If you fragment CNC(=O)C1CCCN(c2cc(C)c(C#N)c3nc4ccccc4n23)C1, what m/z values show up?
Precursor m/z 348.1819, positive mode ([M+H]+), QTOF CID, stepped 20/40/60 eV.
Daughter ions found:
126.092; 4 = C7H12NO+ | 195.079; 5 | 196.086; 3 = C12H10N3+ | 207.079; 3 | 208.087; 5 = C13H10N3+ | 222.092; 4 | 223.097; 5 = C13H11N4+ | 224.082; 4 | 235.098; 20 = C14H11N4+ | 246.091; 4 | 247.096; 3 = C15H11N4+ | 261.114; 12 = C16H13N4+ | 289.145; 3 = C18H17N4+ | 291.160; 3 = C18H19N4+ | 348.183; 100 = C20H22N5O+
